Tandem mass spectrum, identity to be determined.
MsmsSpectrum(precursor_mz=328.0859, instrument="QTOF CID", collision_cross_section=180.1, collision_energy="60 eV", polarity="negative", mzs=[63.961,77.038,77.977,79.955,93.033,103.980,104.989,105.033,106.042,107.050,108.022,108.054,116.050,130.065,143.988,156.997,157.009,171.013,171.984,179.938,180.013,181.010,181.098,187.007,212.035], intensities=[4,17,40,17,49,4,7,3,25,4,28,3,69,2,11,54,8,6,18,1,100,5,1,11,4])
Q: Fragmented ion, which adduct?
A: [M-H]-
Q: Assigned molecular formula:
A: C14H19NO6S
Q: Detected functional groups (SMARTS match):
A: carboxylic acid; methoxy; sulfonamide; benzene ring; morpholine
Q: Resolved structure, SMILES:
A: COc1ccccc1S(=O)(=O)N1CC(C)(C)OCC1C(=O)O
